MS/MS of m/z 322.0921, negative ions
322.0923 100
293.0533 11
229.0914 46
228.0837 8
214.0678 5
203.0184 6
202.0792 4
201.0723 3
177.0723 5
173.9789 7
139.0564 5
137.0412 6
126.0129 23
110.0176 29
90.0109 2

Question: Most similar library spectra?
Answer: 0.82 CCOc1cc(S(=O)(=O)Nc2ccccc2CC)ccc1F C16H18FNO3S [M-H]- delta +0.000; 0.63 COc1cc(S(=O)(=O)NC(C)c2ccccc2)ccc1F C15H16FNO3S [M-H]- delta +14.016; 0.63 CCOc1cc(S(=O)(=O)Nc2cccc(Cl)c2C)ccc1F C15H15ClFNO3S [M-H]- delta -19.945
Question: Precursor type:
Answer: [M-H]-
Question: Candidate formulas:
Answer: C7H20F2N5O3PS (+0.4 ppm), C16H18FNO3S (+0.7 ppm), C11H19ClFN5OS (+3.4 ppm); 53 CHNOPSFCl formulas within 10 ppm
Question: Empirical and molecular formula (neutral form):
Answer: C16H18FNO3S
Question: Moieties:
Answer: aniline nitrogen, sulfonamide, benzene ring, aryl fluoride
Question: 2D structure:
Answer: CCOc1cc(S(=O)(=O)Nc2ccc(C)cc2C)ccc1F
Question: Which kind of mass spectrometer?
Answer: Bruker timsTOF Pro 2
Question: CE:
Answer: 20/40/60 eV combined
Question: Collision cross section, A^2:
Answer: 176.6
